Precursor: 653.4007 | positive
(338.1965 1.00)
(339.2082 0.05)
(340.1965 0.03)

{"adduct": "[2M+Na]+", "formula": "C17H25N5O", "instrument": "Bruker timsTOF Pro 2", "collision_energy": "20 eV", "ccs": "256.4"}
